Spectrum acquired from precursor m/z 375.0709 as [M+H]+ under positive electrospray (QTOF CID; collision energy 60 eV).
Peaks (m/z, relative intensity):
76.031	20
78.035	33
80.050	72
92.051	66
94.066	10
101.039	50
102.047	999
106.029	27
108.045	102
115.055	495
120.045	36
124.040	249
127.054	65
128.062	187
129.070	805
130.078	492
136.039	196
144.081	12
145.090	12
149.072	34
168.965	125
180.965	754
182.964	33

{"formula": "C18H19BrN2O2", "smiles": "c1cc(C2(CN(C)Cc3ncccc3C(=O)O)CC2)ccc1Br"}
